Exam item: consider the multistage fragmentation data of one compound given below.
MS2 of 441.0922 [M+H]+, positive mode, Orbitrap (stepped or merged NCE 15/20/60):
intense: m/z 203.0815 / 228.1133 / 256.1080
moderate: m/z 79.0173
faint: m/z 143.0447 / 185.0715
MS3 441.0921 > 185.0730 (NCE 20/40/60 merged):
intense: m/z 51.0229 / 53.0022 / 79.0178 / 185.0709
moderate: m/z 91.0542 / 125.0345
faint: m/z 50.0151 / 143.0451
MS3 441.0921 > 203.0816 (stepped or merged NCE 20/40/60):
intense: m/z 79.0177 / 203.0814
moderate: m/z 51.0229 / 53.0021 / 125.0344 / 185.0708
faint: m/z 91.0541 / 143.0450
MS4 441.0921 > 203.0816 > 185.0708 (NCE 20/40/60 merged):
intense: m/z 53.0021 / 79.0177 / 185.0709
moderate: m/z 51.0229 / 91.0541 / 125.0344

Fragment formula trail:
C21H22BrN4O2+ -(C10H11BrN2)-> C11H11N2O2+ -(H2O)-> C11H9N2O+
1. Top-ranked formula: C21H21BrN4O2
2. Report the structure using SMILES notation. Cc1cc(Br)ccc1NC(=O)CN(C)C(=O)c1cc(Cc2ccccc2)[nH]n1
